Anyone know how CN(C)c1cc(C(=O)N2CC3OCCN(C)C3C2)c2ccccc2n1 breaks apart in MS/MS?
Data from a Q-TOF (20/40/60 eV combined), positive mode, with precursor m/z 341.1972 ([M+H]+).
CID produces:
strong (>30%): 341.1976 [C19H25N4O2+]
medium (5-30%): 171.0923 [C11H11N2+] 172.0998 [C11H12N2+] 199.0873 [C12H11N2O+] 112.0765 [C6H10NO+] 186.1155 173.1070 [C11H13N2+] 130.0658 [C9H8N+] 228.1132 [C13H14N3O+] 201.1017 [C12H13N2O+]
weak (<5%): 144.0815 230.1284 [C13H16N3O+] 214.1348 [C13H16N3+] 128.0504 [C9H6N+] 129.0573 [C9H7N+] 158.0852 [C10H10N2+]
